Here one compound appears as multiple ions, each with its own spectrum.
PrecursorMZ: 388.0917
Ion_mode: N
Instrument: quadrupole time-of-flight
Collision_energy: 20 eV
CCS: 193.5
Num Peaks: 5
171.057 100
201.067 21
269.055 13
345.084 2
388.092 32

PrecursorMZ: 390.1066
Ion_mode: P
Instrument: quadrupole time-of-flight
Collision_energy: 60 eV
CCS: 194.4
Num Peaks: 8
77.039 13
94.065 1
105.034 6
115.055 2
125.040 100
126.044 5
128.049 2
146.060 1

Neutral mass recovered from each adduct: 389.0990 from 388.0917 as [M-H]-; 389.0993 from 390.1066 as [M+H]+.
1. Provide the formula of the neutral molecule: C19H14F3N3O3
2. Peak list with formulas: from the [M+H]+ precursor, 125.040 C7H6FO+, 105.034 C7H5O+, 77.039 C6H5+
3. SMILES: O=C(NCc1ccc(OC(F)F)c(F)c1)c1ccc(=O)n(-c2ccccc2)n1
